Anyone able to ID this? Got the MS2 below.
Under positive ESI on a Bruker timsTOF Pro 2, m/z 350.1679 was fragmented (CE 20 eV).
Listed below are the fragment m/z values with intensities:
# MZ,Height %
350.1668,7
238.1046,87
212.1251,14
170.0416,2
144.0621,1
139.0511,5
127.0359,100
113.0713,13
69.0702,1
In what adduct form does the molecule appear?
[M+H]+
Formula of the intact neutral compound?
C18H21F2N3O2
Structure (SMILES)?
Cc1cc(CNC(=O)N(Cc2cc(F)ccc2F)C2CCCC2)no1
